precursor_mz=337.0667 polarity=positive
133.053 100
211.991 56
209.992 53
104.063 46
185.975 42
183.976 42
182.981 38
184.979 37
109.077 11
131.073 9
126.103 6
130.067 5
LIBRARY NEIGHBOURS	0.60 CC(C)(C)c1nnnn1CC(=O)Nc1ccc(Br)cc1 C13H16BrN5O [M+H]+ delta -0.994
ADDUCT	[M+H]+
FORMULA	C14H17BrN4O
GROUPS	amide; secondary amine; benzene ring; pyrazole; aryl bromide
SMILES	c1nn(CCNC(C(N)=O)c2ccc(Br)cc2)cc1C
NAME	2-(4-bromophenyl)-2-{[2-(4-methyl-1H-pyrazol-1-yl)ethyl]amino}acetamide
INSTRUMENT	Bruker timsTOF Pro 2
COLLISION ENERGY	40 eV
CCS	170.5
